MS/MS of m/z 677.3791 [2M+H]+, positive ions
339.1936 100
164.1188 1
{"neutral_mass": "338.1855", "formula": "C18H22N6O", "precursor_ion": "C36H45N12O2+", "fragments": "339.1936 C18H23N6O+", "smiles": "CC1c2nnc(C3CCCC3)n2CCN1C(=O)c1cc(C#N)cn1C", "instrument": "Bruker timsTOF Pro 2", "collision_energy": "40 eV", "ccs": "250.1"}
